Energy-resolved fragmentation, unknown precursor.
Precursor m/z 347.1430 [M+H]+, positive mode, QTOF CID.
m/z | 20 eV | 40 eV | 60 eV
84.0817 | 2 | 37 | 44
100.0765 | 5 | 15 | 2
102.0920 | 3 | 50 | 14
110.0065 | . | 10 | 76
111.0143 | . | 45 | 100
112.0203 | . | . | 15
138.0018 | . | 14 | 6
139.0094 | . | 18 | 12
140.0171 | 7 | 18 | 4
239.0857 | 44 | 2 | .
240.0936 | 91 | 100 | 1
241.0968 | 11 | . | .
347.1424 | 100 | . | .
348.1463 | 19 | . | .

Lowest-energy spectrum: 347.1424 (C18H23N2O3S+) on top. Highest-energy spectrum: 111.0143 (C5H5NS+) on top.
{"fragments": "240.0936 C11H16N2O2S+, 239.0857 C11H15N2O2S+, 140.0171 C6H6NOS+, 139.0094 C6H5NOS+, 138.0018 C6H4NOS+, 111.0143 C5H5NS+, 110.0065 C5H4NS+, 102.0920 C5H12NO+", "formula": "C18H22N2O3S", "smiles": "CCC1(O)CN(C(=O)Cc2csc(COc3ccc(C)cc3)n2)C1", "name": "1-(3-ethyl-3-hydroxyazetidin-1-yl)-2-{2-[(4-methylphenoxy)methyl]-1,3-thiazol-4-yl}ethan-1-one"}
